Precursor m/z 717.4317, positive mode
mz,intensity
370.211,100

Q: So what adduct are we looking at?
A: [2M+Na]+
Q: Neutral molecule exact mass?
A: 347.2209
Q: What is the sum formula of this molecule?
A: C19H29N3O3
Q: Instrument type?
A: Bruker timsTOF Pro 2
Q: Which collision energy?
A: 20/40/60 eV combined
Q: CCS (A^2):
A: 277.1
